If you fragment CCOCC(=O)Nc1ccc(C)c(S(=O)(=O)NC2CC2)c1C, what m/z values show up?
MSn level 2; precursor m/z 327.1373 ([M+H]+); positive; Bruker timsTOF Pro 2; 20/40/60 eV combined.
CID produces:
tall (over 30%): [160.077 [C10H10NO+]]
medium (5 to 30%): [117.059 [C8H7N+]; 118.066 [C8H8N+]; 132.082 [C9H10N+]; 206.118 [C12H16NO2+]]
short (up to 5%): [91.055; 105.071 [C8H9+]; 120.082 [C8H10N+]; 254.086 [C12H16NO3S+]; 327.139 [C15H23N2O4S+]]
Collision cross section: 178.6
